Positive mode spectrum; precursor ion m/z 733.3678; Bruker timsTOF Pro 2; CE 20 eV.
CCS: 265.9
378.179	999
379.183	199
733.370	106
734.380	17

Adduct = [2M+Na]+
Formula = C20H25N3O3
Fragments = 378.179 C20H25N3NaO3+
Rdbe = 10
